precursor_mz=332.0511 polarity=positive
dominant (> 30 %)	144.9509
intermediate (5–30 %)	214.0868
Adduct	[M+H-H2O]+
Formula	C17H16ClNO3S
Fragments	214.0868 C13H12NO2+, 144.9509 C5H2ClOS+
Smiles	CC(C)N1C(=O)C(O)(CC(=O)c2ccc(Cl)s2)c2ccccc21
Instrument	Orbitrap ID-X
Collision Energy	NCE 20
